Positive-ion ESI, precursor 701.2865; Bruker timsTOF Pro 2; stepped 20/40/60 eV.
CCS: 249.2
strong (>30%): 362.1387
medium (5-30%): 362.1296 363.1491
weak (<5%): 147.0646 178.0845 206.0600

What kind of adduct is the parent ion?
[2M+Na]+
Top-ranked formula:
C17H22FNO5
Can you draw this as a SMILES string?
C(NC(=O)Cc1ccc(OC)c(F)c1)C(C(=O)O)C1CCOCC1
Compound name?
3-[2-(3-fluoro-4-methoxyphenyl)acetamido]-2-(oxan-4-yl)propanoic acid
